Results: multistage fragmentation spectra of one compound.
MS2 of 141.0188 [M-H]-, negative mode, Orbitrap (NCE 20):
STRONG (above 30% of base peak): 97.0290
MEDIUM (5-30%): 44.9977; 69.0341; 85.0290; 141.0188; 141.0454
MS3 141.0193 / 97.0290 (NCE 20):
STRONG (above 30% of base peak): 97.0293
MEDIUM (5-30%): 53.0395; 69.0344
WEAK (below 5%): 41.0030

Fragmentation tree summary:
C6H5O4-, minus CO2 gives C5H5O2-
1. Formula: C6H6O4
2. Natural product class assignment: Fatty acids; Fatty Acids and Conjugates
3. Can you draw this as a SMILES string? O=C(O)C=CC=CC(=O)O
4. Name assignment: trans,trans-Muconic acid
